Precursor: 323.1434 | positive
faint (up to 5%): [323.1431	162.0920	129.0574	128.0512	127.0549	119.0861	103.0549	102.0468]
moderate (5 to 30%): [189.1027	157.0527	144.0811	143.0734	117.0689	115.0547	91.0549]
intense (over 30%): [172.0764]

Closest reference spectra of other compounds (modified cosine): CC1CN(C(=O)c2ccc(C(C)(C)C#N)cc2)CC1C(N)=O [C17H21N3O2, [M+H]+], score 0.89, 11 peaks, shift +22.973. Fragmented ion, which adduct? [M+H]+. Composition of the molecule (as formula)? C16H22N2O3S. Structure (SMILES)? CC(C)(CS(C)(=O)=O)NC(=O)c1ccc(C(C)(C)C#N)cc1. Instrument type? Bruker timsTOF Pro 2. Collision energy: 20/40/60 eV combined. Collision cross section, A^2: 184.0.
